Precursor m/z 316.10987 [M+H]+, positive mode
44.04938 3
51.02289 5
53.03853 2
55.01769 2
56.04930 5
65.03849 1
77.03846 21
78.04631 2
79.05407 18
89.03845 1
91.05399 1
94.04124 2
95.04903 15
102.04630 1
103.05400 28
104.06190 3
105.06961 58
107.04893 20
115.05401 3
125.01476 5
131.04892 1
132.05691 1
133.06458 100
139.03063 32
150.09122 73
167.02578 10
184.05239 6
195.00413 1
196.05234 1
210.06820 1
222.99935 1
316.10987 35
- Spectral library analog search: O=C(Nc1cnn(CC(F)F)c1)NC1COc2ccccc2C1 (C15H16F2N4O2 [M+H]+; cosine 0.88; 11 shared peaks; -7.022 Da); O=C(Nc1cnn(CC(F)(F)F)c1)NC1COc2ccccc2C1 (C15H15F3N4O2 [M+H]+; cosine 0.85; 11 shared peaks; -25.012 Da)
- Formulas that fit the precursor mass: C18H18ClNO2 (0.0 ppm), C10H22ClN3O4S (+2.0 ppm), C12H18F4NO2P (+4.6 ppm), C16H17N3O2S (-4.9 ppm); 24 CHNOPSFCl formulas within 5 ppm
- Which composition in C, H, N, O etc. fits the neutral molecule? C18H18ClNO2
- Proposed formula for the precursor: C18H19ClNO2+
- Note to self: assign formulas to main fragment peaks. 150.09122 C9H12NO+; 139.03063 C8H8Cl+; 133.06458 C9H9O+; 107.04893 C7H7O+; 105.06961 C8H9+; 103.05400 C8H7+; 79.05407 C6H7+; 77.03846 C6H5+
- Which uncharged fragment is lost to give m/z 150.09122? C9H7ClO
- Translate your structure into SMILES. O=C(CCc1cccc(Cl)c1)NCC1COc2ccccc21
- Instrument: Orbitrap ID-X, MSn scans merged into one pseudo-MS2
- CE: merged NCE 20/30/40/60
